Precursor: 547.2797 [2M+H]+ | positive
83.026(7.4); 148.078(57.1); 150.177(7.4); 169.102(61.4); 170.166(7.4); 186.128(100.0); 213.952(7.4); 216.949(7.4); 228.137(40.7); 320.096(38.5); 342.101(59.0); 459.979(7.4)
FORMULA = C16H19NO3
SMILES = CC(C(=O)O)c1cccc(NC(=O)CC2C=CCC2)c1
INSTRUMENT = Bruker timsTOF Pro 2
COLLISION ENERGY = 60 eV
CCS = 226.8
